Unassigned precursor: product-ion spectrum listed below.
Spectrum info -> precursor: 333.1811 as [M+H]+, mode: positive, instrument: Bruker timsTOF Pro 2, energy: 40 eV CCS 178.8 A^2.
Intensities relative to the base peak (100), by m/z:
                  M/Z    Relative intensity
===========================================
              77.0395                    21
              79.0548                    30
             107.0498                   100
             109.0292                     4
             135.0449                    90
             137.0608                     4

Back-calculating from [M+H]+, 333.1811 - 1.0073 yields a neutral mass of 332.1738 Da.
Formula: C18H24N2O4, +0.7 ppm, RDBE 8 (one of 35 candidates at 10 ppm).
Here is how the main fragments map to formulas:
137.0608 C8H9O2+, loss of C10H16N2O2
135.0449 C8H7O2+, loss of C10H18N2O2
109.0292 C6H5O2+, loss of C12H20N2O2
107.0498 C7H7O+, loss of C11H18N2O3
79.0548 C6H7+, loss of C12H18N2O4
77.0395 C6H5+, loss of C12H20N2O4
Pieces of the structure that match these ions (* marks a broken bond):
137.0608 *C(=O)c1ccoc1C1CC1
135.0449 *C(=O)c1ccoc1C1CC1
107.0498 *c1ccoc1C1CC1
Assigned: (2R,3S)-2-[1-(2-cyclopropylfuran-3-carbonyl)piperidin-4-yl]oxolane-3-carboxamide / C18H24N2O4 / N1(C(=O)c2ccoc2C2CC2)CCC(C2OCCC2C(N)=O)CC1
